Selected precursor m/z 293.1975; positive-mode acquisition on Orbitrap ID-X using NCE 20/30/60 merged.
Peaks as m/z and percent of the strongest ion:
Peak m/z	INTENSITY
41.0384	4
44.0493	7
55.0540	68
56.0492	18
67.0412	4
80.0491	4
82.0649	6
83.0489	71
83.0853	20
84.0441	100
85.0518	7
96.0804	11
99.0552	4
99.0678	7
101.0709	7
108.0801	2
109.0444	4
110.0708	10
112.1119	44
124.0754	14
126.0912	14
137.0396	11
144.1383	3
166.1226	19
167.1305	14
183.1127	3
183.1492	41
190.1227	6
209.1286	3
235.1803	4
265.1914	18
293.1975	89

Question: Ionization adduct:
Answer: [M+H]+
Question: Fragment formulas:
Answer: 166.1226 C10H16NO+, 126.0912 C7H12NO+, 112.1119 C7H14N+, 84.0441 C4H6NO+, 83.0853 C6H11+, 83.0489 C5H7O+, 56.0492 C3H6N+, 55.0540 C4H7+
Question: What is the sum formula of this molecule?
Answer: C15H24N4O2
Question: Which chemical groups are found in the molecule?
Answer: lactam, alcohol
Question: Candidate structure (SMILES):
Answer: O=C1C(n2cc(CCCO)nn2)CCN1C1CCCCC1
